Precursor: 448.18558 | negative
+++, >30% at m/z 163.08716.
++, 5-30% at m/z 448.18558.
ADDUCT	[M-H]-
CANDIDATE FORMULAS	C23H26F3N3O3 (+0.5 ppm), C12H33FN9O2PS2 (+1.8 ppm), C15H25F2N9O5 (-4.0 ppm); 87 CHNOPSFCl formulas within 5 ppm
FORMULA	C23H26F3N3O3
SMILES	C1Cc2cc(CNC(=O)NC(c3cccc(C(F)(F)F)c3)C3CCOCC3)c(=O)[nH]c2C1
INSTRUMENT	Orbitrap ID-X
COLLISION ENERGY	NCE 20
